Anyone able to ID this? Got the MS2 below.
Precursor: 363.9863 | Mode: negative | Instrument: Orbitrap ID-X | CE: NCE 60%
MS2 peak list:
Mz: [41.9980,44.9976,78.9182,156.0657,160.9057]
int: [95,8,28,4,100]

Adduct [M+HCOO]- -> M = 363.9863 - 44.9982 = 318.9881 Da
Elemental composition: C11H14BrNO3S, +1.0 ppm, RDBE 5.
Taking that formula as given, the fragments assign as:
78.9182 Br-, loss of C12H15NO5S; bromide
41.9980 CNO-, loss of C11H15BrO4S; cyanate
Confirmed: O=C(NCC1(O)CCOCC1)c1cc(Br)cs1 (C11H14BrNO3S).
